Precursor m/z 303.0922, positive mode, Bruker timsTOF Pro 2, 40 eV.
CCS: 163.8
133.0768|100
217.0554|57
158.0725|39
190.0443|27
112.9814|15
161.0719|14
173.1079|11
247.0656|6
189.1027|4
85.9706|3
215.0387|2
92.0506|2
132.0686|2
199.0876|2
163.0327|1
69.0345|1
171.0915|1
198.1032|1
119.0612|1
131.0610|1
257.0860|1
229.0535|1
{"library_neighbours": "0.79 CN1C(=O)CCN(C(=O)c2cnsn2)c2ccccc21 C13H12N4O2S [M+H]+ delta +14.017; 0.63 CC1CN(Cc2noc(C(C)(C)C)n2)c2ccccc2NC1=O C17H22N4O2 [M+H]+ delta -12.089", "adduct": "[M+H]+", "neutral_mass": "302.0837", "formula": "C14H14N4O2S", "precursor_ion": "C14H15N4O2S+", "fragments": "217.0554 C10H9N4S+; 190.0443 C9H8N3S+; 133.0768 C8H9N2+", "smiles": "O=C1C(C)CN(C(=O)c2cnsn2)c2ccccc2N1C"}
